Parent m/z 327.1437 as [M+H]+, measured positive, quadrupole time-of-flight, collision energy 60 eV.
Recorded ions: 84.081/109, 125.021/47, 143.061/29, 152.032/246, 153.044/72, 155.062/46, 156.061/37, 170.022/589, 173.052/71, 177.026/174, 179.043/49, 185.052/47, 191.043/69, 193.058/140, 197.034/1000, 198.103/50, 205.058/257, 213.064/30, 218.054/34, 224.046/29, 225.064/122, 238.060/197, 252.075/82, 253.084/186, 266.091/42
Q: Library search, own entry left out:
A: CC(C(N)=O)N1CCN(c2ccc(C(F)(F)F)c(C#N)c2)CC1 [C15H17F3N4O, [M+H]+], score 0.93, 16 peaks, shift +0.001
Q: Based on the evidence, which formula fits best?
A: C15H17F3N4O
Q: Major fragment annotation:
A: 238.060 C11H7F3N3+, 225.064 C11H8F3N2+, 197.034 C9H4F3N2+, 177.026 C9H3F2N2+, 170.022 C8H3F3N+
Q: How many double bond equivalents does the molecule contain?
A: 8
Q: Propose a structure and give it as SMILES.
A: NC(=O)C(C)N1CCN(c2cc(C#N)ccc2C(F)(F)F)CC1
Q: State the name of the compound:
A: 2-{4-[5-cyano-2-(trifluoromethyl)phenyl]piperazin-1-yl}propanamide
